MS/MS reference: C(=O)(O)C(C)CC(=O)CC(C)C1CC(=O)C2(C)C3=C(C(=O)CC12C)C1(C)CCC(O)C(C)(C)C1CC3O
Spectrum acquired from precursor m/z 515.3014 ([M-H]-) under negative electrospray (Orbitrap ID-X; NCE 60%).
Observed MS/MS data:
79.055 36 C6H7-
97.065 5 C6H9O-
107.050 4 C7H7O-
111.081 4 C7H11O-
148.052 4 C9H8O2-
149.096 23 C10H13O-
151.112 6 C10H15O-
179.107 9 C11H15O2-
189.128 10 C13H17O-
193.123 6 C12H17O2-
195.138 24 C12H19O2-
203.143 6 C14H19O-
205.123 4 C13H17O2-
207.138 22 C13H19O2-
249.149 100 C15H21O3-
285.185 35 C19H25O2-
287.164 19 C18H23O3-
287.201 25 C19H27O2-
301.180 5 C19H25O3-
303.196 69 C19H27O3-
